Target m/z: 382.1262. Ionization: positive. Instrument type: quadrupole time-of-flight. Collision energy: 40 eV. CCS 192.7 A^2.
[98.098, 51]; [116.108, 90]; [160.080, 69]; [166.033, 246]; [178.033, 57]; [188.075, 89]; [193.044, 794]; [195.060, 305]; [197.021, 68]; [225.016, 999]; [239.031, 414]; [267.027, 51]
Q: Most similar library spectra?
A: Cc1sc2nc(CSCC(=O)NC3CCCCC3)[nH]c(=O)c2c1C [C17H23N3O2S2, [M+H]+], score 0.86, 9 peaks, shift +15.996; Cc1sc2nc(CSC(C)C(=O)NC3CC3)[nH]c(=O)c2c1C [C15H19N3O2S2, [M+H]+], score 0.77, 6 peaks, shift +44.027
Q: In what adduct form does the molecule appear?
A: [M+H]+
Q: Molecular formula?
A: C17H23N3O3S2
Q: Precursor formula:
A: C17H24N3O3S2+
Q: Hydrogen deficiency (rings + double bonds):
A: 8
Q: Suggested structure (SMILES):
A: Cc1sc2nc(CSCC(=O)N3CC(C)OC(C)C3)[nH]c(=O)c2c1C
